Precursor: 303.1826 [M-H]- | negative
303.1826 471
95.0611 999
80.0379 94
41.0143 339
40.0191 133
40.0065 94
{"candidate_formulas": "C16H24N4O2 (-0.2 ppm), C11H24F4N4O (+4.1 ppm), C15H28O6 (+4.2 ppm), C9H21FN10O (+4.9 ppm); 8 CHNOPSFCl formulas within 5 ppm", "formula": "C16H24N4O2", "precursor_ion": "C16H23N4O2-", "groups": "amide, pyrimidine", "smiles": "n1(CC(=O)NCCC2=CCCCC2)c(N)nc(CC)cc1=O", "instrument": "Orbitrap ID-X, MSn scans merged into one pseudo-MS2", "collision_energy": "NCE 20/40/45/60 merged"}
